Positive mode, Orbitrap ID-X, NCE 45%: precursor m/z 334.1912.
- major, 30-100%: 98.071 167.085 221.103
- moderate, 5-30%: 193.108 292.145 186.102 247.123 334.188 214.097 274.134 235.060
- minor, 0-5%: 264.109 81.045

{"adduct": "[M+H]+", "neutral_mass": "333.1841", "candidate_formulas": "C21H23N3O (-0.6 ppm), C15H28ClF4N (-2.2 ppm), C9H26F2N7O2P (-4.3 ppm); 13 CHNOPSFCl formulas within 5 ppm", "formula": "C21H23N3O", "fragments": "292.145 C18H18N3O+; 274.134 C18H16N3+; 214.097 C12H12N3O+; 186.102 C11H12N3+; 167.085 C13H11+; 98.071 C4H8N3+", "smiles": "Cc1cc(NC(=O)C(c2ccccc2)c2ccccc2)n(C(C)C)n1"}
